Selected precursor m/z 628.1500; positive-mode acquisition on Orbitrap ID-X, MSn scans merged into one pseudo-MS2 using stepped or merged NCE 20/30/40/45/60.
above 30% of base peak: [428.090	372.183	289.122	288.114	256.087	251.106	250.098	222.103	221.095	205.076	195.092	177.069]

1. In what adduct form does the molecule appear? [M+H]+
2. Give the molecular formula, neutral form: C29H27F2N5O5S2
3. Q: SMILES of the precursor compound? COc1ncc(-c2ccc3nccc(C#CCN4CCN(S(C)(=O)=O)CC4)c3c2)cc1NS(=O)(=O)c1ccc(F)cc1F
